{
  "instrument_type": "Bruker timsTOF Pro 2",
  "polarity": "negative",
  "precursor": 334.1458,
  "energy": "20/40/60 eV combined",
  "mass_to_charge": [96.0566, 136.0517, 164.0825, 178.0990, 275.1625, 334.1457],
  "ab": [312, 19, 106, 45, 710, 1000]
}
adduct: [M-H]-
formula: C14H21N7OS
fragments: 178.0990 C9H12N3O-, 164.0825 C8H10N3O-, 96.0566 C4H6N3-
smiles: Cc1nc(C)n(CC2CCCCN2CC(=O)Nc2nncs2)n1
